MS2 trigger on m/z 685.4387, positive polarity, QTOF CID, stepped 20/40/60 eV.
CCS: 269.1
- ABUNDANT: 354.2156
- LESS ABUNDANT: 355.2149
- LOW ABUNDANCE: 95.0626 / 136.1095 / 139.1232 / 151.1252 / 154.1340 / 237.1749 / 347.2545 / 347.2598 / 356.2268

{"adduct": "[2M+Na]+", "formula": "C19H29N3O2", "smiles": "c1(OC)ccc(CN(C)C(=O)NC2CCN(CC(=C)C)CC2)cc1", "name": "3-[(4-methoxyphenyl)methyl]-3-methyl-1-[1-(2-methylprop-2-en-1-yl)piperidin-4-yl]urea"}
